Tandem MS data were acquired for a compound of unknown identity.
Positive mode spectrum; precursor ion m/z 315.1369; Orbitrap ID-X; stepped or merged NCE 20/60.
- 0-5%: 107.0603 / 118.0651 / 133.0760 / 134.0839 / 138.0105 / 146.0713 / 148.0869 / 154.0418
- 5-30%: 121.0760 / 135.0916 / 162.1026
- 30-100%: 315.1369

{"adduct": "[M+H]+", "formula": "C17H19ClN4", "groups": "aniline nitrogen, benzene ring, piperazine, pyrimidine, aryl chloride", "smiles": "Clc1cccc(N2CCN(c3ncnc4c3CCC4)CC2)c1"}
